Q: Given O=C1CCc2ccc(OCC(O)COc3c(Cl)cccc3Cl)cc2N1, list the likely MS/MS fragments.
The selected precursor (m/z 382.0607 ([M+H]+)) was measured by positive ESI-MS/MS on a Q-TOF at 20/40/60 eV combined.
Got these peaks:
strong (>30%): 382.0619 174.0917 176.0711
medium (5-30%): 163.0633 204.1025 190.0869 202.0868 147.0682 220.0973 146.0605 148.0758 134.0604 122.0606 135.0680 174.9716
weak (<5%): 132.0813 162.9718 118.0657 160.0763 106.0655
CCS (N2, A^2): 194.8
